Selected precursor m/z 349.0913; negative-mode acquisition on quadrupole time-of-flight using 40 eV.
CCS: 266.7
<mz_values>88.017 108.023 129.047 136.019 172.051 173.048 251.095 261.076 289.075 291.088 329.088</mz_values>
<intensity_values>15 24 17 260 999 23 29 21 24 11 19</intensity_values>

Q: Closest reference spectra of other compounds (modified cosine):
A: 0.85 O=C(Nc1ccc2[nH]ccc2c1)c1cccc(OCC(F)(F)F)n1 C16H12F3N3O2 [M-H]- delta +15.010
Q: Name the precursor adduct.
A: [M-H]-
Q: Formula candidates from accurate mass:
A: C8H17F3N6O4S (+0.5 ppm), C16H13F3N4O2 (-1.4 ppm), C13H20ClFN4O2S (+1.8 ppm); 110 CHNOPSFCl formulas within 10 ppm
Q: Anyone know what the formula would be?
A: C16H13F3N4O2
Q: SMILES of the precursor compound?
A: FC(F)(F)COc1cccc(C(=O)Nc2cc3[nH]ncc3cc2C)n1
